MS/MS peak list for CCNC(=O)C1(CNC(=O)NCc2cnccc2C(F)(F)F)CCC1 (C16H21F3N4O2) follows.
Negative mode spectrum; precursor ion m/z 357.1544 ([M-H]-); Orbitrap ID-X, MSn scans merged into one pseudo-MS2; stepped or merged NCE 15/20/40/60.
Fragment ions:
41.9984 100 CNO-
68.9956 20 CF3-
98.0610 10 C5H8NO-
126.0922 29 C7H12NO-
155.1184 16 C8H15N2O-
175.0481 8 C7H6F3N2-
181.0977 62 C9H13N2O2-
337.1479 3 C16H19F2N4O2-
357.1541 4 C16H20F3N4O2-
